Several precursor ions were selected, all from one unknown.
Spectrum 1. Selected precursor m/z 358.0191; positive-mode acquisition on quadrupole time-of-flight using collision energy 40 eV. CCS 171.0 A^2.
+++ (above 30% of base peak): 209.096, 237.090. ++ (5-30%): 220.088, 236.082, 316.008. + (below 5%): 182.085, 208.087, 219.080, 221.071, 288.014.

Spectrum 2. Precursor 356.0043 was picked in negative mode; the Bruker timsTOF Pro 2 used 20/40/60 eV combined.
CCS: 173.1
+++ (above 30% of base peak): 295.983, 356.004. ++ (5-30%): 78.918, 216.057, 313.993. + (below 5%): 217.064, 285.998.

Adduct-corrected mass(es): 357.0118 from 358.0191 as [M+H]+, 357.0116 from 356.0043 as [M-H]-.
Formula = C16H12BrN3O2
Fragments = from the [M-H]- precursor, 313.993 C14H9BrN3O-, 295.983 C14H7BrN3-, 216.057 C14H6N3-, 78.918 Br-
Smiles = CC(=O)Nc1cc(Br)ccc1-c1nc2ccccc2nc1O
